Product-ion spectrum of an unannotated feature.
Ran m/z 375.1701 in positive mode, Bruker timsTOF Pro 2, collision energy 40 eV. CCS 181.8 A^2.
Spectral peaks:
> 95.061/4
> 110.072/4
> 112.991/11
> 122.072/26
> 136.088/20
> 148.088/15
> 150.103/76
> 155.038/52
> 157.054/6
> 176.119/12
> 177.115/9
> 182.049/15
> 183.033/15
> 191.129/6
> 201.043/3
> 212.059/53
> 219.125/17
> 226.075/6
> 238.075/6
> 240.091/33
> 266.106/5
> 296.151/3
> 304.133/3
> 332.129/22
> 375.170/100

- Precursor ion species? [M+H]+
- Monoisotopic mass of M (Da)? 374.1622
- Peak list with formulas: 332.129 C16H19ClN5O+; 240.091 C11H15ClN3O+; 219.125 C11H15N4O+; 212.059 C9H11ClN3O+; 183.033 C8H8ClN2O+; 155.038 C7H8ClN2+; 150.103 C8H12N3+; 136.088 C7H10N3+
- What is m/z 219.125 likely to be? C11H15N4O+
- So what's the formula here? C18H23ClN6O
- Hydrogen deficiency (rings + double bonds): 10
- SMILES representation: Cc1ccc(N2CCCN(C(=O)c3nc(C(C)C)ncc3Cl)CC2)nn1
